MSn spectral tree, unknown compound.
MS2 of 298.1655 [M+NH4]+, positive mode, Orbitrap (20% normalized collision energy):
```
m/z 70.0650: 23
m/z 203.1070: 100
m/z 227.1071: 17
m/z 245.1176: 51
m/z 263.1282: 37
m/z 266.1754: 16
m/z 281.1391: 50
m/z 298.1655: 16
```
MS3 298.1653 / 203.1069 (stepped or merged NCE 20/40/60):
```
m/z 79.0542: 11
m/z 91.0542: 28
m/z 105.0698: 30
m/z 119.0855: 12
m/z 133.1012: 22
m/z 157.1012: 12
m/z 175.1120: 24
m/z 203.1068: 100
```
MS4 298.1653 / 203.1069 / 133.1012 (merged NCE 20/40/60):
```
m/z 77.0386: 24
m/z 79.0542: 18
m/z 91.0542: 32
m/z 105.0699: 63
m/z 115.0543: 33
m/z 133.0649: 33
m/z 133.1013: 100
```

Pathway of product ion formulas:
C15H24NO5+, minus C2H9NO3 gives C13H15O2+, minus C3H2O2 gives C10H13+
- Determine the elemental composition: C15H20O5
- What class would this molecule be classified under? Lipids and lipid-like molecules > Prenol lipids > Terpene lactones
- How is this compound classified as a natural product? Terpenoids; Sesquiterpenoids; Guaiane sesquiterpenoids
- What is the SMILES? C=C1C(=O)OC2C1CCC(C)C1(CCC(=O)O1)C2(C)O
- Typical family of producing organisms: Asteraceae
